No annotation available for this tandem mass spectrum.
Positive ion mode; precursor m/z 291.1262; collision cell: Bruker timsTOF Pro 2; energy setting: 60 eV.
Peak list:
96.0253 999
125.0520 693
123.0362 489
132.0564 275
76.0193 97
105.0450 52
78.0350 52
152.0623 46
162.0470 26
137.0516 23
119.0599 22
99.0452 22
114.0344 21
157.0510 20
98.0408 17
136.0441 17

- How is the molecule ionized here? [M+H]+
- Suggest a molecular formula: C14H15FN4O2
- Write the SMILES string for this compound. O=C(Nc1cnn(-c2ncccc2F)c1)C1CCOCC1
